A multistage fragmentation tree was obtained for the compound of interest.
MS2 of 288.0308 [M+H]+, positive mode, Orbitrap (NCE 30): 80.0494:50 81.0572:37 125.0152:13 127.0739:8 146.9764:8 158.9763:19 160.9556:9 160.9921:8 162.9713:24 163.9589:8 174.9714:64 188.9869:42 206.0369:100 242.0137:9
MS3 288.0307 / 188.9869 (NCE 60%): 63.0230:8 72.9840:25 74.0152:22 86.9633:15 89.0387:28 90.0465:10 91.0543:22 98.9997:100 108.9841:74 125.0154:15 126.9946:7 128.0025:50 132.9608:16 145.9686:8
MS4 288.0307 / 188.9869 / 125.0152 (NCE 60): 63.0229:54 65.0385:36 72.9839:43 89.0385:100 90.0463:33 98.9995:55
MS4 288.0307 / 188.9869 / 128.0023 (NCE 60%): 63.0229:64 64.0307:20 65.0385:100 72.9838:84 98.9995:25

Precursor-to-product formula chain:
C11H12Cl2N3O2+, minus C3H5N3O gives C8H7Cl2O+, minus CHClO gives C7H6Cl+
C11H12Cl2N3O2+, minus C3H5N3O gives C8H7Cl2O+, minus C2H2Cl gives C6H5ClO+
Candidate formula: C11H11Cl2N3O2
Predicted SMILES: n1(CCOc2c(Cl)cccc2Cl)cc(CO)nn1
